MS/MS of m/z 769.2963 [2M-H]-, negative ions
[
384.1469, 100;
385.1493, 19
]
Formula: C21H23NO6
Fragments: 384.1469 C21H22NO6-
Instrument: Bruker timsTOF Pro 2
Collision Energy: 20 eV
Ccs: 269.1
